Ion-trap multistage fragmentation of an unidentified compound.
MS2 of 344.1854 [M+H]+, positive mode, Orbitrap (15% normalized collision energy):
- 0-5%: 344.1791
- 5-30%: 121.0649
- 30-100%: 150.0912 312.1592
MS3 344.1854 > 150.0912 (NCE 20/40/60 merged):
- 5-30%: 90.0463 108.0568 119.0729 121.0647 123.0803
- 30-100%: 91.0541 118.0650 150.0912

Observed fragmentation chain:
C20H26NO4+ -(C11H14O3)-> C9H12NO+
Deduce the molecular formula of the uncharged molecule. C20H25NO4
Tentative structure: COc1ccc(CCC(=O)NCC(OC)c2cccc(OC)c2)cc1
